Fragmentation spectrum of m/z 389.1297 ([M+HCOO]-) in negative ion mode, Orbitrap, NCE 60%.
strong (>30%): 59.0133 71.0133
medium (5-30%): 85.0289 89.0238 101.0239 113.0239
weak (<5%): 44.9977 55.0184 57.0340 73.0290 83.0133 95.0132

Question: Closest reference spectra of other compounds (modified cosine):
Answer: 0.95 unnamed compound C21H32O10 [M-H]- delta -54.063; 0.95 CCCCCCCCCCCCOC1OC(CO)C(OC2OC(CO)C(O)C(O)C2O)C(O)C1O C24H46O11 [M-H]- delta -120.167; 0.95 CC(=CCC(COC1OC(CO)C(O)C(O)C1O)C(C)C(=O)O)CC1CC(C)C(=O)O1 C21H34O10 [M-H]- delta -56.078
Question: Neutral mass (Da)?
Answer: 344.1319
Question: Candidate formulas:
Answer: C12H23F3N4S2 (-0.4 ppm), C12H24O11 (-1.1 ppm), C14H19ClF2N6 (-3.7 ppm), C16H22ClF5 (-4.4 ppm); 35 CHNOPSFCl formulas within 5 ppm
Question: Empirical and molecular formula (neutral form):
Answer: C12H24O11
Question: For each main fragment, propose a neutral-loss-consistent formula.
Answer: 113.0239 C5H5O3-, 101.0239 C4H5O3-, 89.0238 C3H5O3-, 85.0289 C4H5O2-, 73.0290 C3H5O2-, 71.0133 C3H3O2-, 59.0133 C2H3O2-
Question: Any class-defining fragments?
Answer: 113.0239 = hexuronic-acid or hexose ring fragment, 59.0133 = acetate or sugar cross-ring ion
Question: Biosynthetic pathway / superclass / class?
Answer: Carbohydrates > Saccharides > Disaccharides
Question: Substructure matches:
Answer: alcohol; glycoside
Question: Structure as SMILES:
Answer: OCC(O)C(O)C(OC1OC(CO)C(O)C(O)C1O)C(O)CO
Question: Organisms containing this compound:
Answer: Helianthus annuus
